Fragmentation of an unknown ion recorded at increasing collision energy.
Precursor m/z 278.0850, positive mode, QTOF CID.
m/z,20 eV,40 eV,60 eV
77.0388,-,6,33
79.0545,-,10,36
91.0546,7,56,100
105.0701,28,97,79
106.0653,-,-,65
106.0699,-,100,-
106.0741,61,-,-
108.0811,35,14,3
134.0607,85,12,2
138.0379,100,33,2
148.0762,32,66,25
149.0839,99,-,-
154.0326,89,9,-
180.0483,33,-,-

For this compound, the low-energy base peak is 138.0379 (C7H8NS+) and the high-energy base peak is 91.0546 (C7H7+).
{"adduct": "[M+H]+", "fragments": "180.0483 C9H10NOS+, 154.0326 C7H8NOS+, 149.0839 C9H11NO+, 148.0762 C9H10NO+, 138.0379 C7H8NS+, 134.0607 C8H8NO+, 108.0811 C7H10N+, 106.0653 C7H8N+", "formula": "C14H15NO3S", "smiles": "C(C(=O)Nc1ccc(C)cc1)S(=O)c1ccoc1C"}
